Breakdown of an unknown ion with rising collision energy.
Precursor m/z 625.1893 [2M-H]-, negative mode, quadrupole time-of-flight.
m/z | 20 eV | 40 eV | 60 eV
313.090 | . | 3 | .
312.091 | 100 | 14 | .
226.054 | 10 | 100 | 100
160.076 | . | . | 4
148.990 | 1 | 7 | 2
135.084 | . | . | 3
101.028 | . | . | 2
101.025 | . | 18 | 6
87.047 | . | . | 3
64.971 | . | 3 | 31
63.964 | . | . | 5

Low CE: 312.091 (C14H18NO5S-) most intense. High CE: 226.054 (C10H12NO3S-) most intense.
Formula	C14H19NO5S
Smiles	COc1ccc2c(c1)CN(S(=O)(=O)CCCC(=O)O)CC2
